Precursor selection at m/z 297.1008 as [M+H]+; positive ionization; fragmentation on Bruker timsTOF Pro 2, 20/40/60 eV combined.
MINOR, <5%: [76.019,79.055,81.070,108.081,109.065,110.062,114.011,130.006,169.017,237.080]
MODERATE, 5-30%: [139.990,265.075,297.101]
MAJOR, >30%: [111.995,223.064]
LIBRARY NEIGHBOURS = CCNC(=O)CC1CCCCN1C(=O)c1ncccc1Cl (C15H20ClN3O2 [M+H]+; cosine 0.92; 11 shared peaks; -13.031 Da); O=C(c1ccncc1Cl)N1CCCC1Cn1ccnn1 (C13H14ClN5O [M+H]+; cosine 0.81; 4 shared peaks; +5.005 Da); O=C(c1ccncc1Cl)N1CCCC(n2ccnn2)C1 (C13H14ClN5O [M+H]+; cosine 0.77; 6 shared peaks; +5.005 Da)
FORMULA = C14H17ClN2O3
PRECURSOR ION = C14H18ClN2O3+
FRAGMENTS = 265.075 C13H14ClN2O2+; 223.064 C11H12ClN2O+; 111.995 C5H3ClN+
GROUPS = ester, amide, methoxy, pyridine, piperidine, aryl chloride
SMILES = COC(=O)CC1CCCCN1C(=O)c1cc(Cl)ccn1
NAME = methyl 2-[1-(4-chloropyridine-2-carbonyl)piperidin-2-yl]acetate
